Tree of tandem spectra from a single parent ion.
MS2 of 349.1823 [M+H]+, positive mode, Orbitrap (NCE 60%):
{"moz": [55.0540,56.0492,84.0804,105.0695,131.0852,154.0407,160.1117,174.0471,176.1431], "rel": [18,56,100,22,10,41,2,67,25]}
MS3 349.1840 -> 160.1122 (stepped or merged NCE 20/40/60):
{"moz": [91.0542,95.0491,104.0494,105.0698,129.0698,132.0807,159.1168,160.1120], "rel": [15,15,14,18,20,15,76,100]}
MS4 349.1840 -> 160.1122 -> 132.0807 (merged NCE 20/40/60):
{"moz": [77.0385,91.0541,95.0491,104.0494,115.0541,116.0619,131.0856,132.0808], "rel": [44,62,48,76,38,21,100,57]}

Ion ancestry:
C18H23F2N4O+ -(C7H9F2N3O)-> C11H14N+ -(C2H4)-> C9H10N+
What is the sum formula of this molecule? C18H22F2N4O
Suggested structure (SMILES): Cc1ccccc1C1CCN(C(=O)Nc2ccn(CC(F)F)n2)CC1
